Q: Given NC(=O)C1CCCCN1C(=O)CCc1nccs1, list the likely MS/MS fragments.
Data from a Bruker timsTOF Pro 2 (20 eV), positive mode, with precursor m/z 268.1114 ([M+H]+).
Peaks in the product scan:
# mz,Abundance
140.017,1000
251.085,413
